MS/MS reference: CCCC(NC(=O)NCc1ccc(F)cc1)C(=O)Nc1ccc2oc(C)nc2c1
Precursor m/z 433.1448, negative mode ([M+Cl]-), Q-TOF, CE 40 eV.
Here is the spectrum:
large: 246.1233, 249.1035
medium: 147.0569, 206.0468, 249.1127
small: 147.0529, 206.0513
